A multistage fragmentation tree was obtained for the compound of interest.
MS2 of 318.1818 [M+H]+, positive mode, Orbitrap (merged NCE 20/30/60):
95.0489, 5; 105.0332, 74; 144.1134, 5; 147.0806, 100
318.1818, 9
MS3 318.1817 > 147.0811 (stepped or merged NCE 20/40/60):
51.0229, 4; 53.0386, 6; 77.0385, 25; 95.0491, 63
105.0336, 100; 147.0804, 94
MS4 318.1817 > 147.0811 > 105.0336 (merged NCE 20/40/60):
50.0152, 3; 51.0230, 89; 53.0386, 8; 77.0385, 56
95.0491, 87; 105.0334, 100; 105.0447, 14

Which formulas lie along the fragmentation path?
C17H24N3O3+ -(C7H13N3O2)-> C10H11O+ -(C3H6)-> C7H5O+
1. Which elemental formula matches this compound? C17H23N3O3
2. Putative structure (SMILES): NC(=O)CN1CCN(C(=O)C2(c3ccccc3)CCCO2)CC1
